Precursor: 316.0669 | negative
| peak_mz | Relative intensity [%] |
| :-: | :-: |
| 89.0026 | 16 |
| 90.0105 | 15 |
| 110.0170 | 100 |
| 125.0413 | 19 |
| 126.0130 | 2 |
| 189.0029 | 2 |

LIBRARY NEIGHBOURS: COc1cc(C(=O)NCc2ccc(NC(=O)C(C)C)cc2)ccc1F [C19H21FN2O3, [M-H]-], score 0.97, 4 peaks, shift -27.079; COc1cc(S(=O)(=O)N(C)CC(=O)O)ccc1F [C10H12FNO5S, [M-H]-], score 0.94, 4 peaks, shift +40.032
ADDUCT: [M-H]-
FORMULA: C13H16FNO5S
FRAGMENTS: 125.0413 C7H6FO-, 110.0170 C6H3FO-, 90.0105 C6H2O-, 89.0026 C6HO-
SMILES: COc1cc(S(=O)(=O)N2CCCCC2C(=O)O)ccc1F
INSTRUMENT: Bruker timsTOF Pro 2
COLLISION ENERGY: 60 eV
CCS: 164.9
